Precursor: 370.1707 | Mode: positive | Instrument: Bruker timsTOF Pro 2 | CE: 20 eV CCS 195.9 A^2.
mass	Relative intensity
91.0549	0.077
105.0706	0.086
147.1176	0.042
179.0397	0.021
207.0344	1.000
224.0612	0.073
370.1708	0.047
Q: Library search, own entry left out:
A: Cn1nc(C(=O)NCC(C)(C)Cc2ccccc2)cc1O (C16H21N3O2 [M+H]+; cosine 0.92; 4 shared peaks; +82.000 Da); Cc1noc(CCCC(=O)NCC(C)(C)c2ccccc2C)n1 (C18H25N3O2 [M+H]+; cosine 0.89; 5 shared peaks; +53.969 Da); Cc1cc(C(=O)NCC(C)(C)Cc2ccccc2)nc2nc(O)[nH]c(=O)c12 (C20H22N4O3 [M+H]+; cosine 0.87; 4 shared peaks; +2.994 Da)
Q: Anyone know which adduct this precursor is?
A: [M+H]+
Q: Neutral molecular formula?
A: C19H23N5OS
Q: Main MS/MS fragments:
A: 224.0612 C8H10N5OS+, 207.0344 C8H7N4OS+, 147.1176 C11H15+, 105.0706 C8H9+, 91.0549 C7H7+
Q: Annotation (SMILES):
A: CC(C)CC(NC(=O)CSc1ncnc2c1cnn2C)c1ccccc1
